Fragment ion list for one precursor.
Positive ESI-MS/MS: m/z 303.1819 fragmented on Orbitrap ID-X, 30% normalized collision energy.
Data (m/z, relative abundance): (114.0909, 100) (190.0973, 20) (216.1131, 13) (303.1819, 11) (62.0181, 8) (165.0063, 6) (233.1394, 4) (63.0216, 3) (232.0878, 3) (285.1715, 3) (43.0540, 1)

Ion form [M+H]+; neutral M computed as 303.1819 - 1.0073 = 302.1746.
Accurate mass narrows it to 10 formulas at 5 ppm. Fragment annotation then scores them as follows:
C16H22N4O2 +1.2 ppm, 88%
C13H23FN4O3 -2.6 ppm, 65%
C14H27N2O3P -4.3 ppm, 63%
C15H27ClN2O2 -4.9 ppm, 63%
Fragment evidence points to C16H22N4O2; deviation +1.2 ppm, 8 rings plus double bonds.
Product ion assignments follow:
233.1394 C12H17N4O+, loss of C4H6O
216.1131 C12H14N3O+, loss of C4H9NO
190.0973 C10H12N3O+, loss of C6H11NO
114.0909 C6H12NO+, loss of C10H11N3O
Which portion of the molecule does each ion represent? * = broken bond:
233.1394 *NCCNc1nc2ccccc2n(CC)c1=O
216.1131 *CCNc1nc2ccccc2n(CC)c1=O
190.0973 *Nc1nc2ccccc2n(CC)c1=O
114.0909 *CCNC(=O)C(C)C
The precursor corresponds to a C16H22N4O2 species with structure C(=O)(NCCNc1nc2ccccc2n(CC)c1=O)C(C)C.
